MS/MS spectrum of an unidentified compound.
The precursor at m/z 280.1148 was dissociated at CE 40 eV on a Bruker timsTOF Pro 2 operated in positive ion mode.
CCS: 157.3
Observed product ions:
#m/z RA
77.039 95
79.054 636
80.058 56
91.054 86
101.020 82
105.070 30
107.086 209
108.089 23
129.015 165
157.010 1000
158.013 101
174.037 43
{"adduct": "[M+H]+", "formula": "C15H15F2NO2", "smiles": "O=C(NC1C2C3CCC(C3)C12)c1c(F)ccc(O)c1F"}
